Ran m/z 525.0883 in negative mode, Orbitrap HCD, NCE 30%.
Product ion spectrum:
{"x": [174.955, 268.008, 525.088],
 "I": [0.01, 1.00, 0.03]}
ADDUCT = [M-H]-
FORMULA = C24H17ClF2N6O4
NAME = Mycro3
SMILES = CCOC(=O)c1cnn(-c2ccccc2)c1NC(=O)c1cc2nc(-c3ccco3)cc(C(F)(F)Cl)n2n1
